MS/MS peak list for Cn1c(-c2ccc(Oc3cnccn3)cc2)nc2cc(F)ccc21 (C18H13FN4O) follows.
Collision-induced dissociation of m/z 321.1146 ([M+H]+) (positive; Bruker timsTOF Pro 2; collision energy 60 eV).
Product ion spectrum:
strong (>30%): 211.0672 213.0824 223.0670 224.0748 225.0823 226.0893 250.0777 251.0857 278.0951
medium (5-30%): 95.0292 96.0370 97.0446 110.0400 124.0559 197.0634 210.0598 238.0783 277.0886
CCS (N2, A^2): 177.8
